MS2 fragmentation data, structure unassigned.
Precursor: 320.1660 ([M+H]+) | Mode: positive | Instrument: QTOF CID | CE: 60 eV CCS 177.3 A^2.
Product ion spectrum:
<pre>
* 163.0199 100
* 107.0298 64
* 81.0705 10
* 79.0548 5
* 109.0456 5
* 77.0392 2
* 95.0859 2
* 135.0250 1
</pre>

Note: [M+H]+ assumed; M = 320.1660 - 1.0073 = 319.1587 Da.
formula_candidates=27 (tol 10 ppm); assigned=C18H22FNO3; error=+1.1 ppm; rdbe=8
Explaining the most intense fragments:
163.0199 C9H4FO2+, loss of C9H19NO
109.0456 C7H6F+, loss of C11H17NO3; fluorobenzyl
107.0298 C7H4F+, loss of C11H19NO3
81.0705 C6H9+, loss of C12H14FNO3
79.0548 C6H7+, loss of C12H16FNO3
Confirmed: O=C(NCC1(CCO)CCCCC1)c1cc2cc(F)ccc2o1 (C18H22FNO3).
